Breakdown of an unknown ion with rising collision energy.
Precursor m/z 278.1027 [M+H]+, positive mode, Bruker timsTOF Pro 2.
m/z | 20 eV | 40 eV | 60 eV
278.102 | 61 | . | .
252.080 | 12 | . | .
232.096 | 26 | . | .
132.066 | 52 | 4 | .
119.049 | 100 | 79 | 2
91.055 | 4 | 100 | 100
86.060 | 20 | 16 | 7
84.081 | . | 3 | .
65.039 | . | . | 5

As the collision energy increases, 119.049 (C8H7O+) gives way to 91.055 (C7H7+) as the dominant ion.
Identify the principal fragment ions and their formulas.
232.096 C13H14NO3+; 132.066 C5H10NO3+; 119.049 C8H7O+; 91.055 C7H7+; 86.060 C4H8NO+
What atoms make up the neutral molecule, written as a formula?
C14H15NO5
SMILES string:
O=C(O)C1CN(C(=O)C2COc3ccccc32)CCO1
